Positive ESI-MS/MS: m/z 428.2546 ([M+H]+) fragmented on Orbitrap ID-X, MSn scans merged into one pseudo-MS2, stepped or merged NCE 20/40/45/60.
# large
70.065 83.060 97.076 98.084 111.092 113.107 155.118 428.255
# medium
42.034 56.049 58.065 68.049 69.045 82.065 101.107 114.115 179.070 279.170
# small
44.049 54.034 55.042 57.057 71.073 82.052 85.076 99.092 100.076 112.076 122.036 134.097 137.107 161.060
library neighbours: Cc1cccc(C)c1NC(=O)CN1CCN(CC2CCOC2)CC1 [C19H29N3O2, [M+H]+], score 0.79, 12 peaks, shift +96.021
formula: C24H33N3O4
smiles: COc1ccccc1OCC(O)CN1CCN(CC(=O)Nc2c(C)cccc2C)CC1
name: ranolazine
